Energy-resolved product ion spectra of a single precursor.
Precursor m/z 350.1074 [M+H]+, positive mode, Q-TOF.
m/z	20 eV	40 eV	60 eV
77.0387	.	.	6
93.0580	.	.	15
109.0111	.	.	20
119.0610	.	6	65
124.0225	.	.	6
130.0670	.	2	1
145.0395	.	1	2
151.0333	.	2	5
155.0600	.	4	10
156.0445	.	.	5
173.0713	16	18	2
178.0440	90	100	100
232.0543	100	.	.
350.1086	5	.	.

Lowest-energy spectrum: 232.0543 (C11H10N3OS+) on top. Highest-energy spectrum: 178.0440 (C8H8N3S+) on top.
Fragments	232.0543 C11H10N3OS+; 178.0440 C8H8N3S+; 173.0713 C10H9N2O+; 155.0600 C10H7N2+; 119.0610 C7H7N2+; 93.0580 C6H7N+
Formula	C18H15N5OS
Smiles	N#Cc1ccccc1NC(=O)CCSc1nncn1-c1ccccc1
